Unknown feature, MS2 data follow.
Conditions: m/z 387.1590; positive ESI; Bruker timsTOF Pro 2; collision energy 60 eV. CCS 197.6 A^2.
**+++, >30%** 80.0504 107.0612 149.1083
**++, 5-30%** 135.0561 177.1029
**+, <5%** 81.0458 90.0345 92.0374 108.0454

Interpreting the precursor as [M+H]+ gives M = 387.1590 - 1.0073, i.e. 386.1517 Da.
Accurate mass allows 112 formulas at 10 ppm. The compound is C20H23ClN4O2 (+2.0 ppm, 11 rings plus double bonds).
Explained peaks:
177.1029 C10H13N2O+, loss of C10H11ClN2O
135.0561 C7H7N2O+, loss of C13H17ClN2O
107.0612 C6H7N2+, loss of C14H17ClN2O2
Fragmentation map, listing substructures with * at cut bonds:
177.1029 *C(=O)c1cnn(CCC)c1C1CC1
The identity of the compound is CCCn1ncc(C(=O)NC2CCN(c3ccc(Cl)cc3)C2=O)c1C1CC1, formula C20H23ClN4O2.
